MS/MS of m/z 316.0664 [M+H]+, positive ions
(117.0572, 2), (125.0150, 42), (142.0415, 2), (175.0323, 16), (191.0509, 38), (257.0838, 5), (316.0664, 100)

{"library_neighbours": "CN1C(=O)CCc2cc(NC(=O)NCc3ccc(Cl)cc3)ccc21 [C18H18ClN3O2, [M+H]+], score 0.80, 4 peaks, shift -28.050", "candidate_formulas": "C15H16Cl2FNO (-0.6 ppm), C16H14ClN3S (-1.8 ppm), C10H16Cl2F5N (+3.6 ppm), C13H9N5O5 (-4.0 ppm), C12H15FN3O2PS (-4.9 ppm); 28 CHNOPSFCl formulas within 5 ppm", "formula": "C16H14ClN3S", "fragments": "191.0509 C9H9N3S+, 175.0323 C9H7N2S+, 125.0150 C7H6Cl+", "rdbe": "11", "smiles": "c1cccc(-c2cn(N)c(SCc3ccccc3Cl)n2)c1", "instrument": "Orbitrap ID-X", "collision_energy": "20% (normalized)"}
